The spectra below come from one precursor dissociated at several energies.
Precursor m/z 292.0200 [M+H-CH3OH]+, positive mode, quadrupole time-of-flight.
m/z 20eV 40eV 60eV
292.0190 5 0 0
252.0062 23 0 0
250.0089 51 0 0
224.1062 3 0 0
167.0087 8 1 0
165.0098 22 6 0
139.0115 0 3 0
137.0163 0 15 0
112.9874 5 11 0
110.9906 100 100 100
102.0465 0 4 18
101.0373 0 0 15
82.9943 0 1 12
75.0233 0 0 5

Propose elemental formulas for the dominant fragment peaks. 250.0089 C12H9ClNOS+; 165.0098 C9H6ClO+; 137.0163 C8H6Cl+; 110.9906 C5H3OS+; 102.0465 C8H6+; 101.0373 C8H5+; 82.9943 C4H3S+. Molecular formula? C15H14ClNO3S. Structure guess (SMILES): Clc1ccccc1C(CC(=O)OC)NC(=O)c1cccs1. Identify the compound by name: methyl 3-(2-chlorophenyl)-3-[(thiophen-2-yl)formamido]propanoate.
